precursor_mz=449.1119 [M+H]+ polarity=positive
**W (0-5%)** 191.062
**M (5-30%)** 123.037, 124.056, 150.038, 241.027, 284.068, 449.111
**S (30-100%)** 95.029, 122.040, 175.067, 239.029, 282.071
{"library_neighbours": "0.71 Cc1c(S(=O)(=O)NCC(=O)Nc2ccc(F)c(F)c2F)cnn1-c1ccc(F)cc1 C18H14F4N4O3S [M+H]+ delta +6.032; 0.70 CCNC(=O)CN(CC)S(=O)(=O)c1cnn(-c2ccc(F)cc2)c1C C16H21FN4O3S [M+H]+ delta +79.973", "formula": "C20H21FN4O3S2", "precursor_ion": "C20H22FN4O3S2+", "smiles": "CSc1ccccc1NC(=O)CN(C)S(=O)(=O)c1cnn(-c2ccc(F)cc2)c1C", "instrument": "Bruker timsTOF Pro 2", "collision_energy": "20/40/60 eV combined", "ccs": "198.5"}
